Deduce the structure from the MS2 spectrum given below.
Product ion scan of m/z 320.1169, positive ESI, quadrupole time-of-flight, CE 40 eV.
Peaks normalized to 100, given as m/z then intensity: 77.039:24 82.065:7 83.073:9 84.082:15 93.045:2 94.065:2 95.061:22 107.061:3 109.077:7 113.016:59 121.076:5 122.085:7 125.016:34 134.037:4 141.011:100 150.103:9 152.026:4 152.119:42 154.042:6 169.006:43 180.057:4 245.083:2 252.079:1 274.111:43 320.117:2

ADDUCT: [M+H]+
NEUTRAL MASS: 319.1088
PRECURSOR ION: C16H19ClN3O2+
FRAGMENTS: 274.111 C15H17ClN3+; 169.006 C8H6ClO2+; 152.119 C8H14N3+; 141.011 C7H6ClO+; 113.016 C6H6Cl+
NEUTRAL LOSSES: CH2O2 (formic acid (or H2O + CO)) to 274.111
DIAGNOSTIC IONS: 125.016 = chlorobenzyl, 84.082 = tetrahydropyridinium (piperidine type), 77.039 = phenyl
FORMULA: C16H18ClN3O2
RDBE: 9
GROUPS: carboxylic acid, tertiary amine, benzene ring, piperidine, pyrazole, aryl chloride
NAME: 2-(3-chlorophenyl)-2-[4-(1H-pyrazol-4-yl)piperidin-1-yl]acetic acid
SMILES: c1[nH]ncc1C1CCN(C(C(=O)O)c2cccc(Cl)c2)CC1
